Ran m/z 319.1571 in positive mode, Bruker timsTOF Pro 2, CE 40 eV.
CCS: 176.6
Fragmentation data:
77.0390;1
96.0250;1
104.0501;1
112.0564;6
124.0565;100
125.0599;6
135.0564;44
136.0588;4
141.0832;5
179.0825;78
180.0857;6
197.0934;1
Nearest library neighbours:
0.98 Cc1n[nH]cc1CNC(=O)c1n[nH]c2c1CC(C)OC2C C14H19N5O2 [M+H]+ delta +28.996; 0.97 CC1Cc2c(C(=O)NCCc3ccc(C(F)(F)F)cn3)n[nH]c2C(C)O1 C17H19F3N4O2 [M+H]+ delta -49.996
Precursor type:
[M+H]+
Formula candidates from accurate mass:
C16H19FN4O2 (+1.9 ppm), C10H21F3N4O4 (-5.2 ppm), C13H23FN4O2S (-8.6 ppm); 37 CHNOPSFCl formulas within 10 ppm
So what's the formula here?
C16H19FN4O2
Note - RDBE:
9
Which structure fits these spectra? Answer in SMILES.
CC1Cc2c(C(=O)NCCc3ncccc3F)n[nH]c2C(C)O1
